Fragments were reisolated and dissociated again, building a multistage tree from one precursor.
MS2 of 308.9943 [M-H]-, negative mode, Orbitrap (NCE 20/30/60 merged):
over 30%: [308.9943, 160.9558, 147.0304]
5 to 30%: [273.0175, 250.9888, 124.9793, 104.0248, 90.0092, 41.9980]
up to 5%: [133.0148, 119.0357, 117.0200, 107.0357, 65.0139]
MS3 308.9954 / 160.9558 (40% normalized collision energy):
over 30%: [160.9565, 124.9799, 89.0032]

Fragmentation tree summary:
C12H7Cl2N4O2-, minus C6H4N4O gives C6H3Cl2O-
{"formula": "C12H8Cl2N4O2", "smiles": "N#Cc1cn[nH]c1NC(=O)COc1ccc(Cl)cc1Cl"}
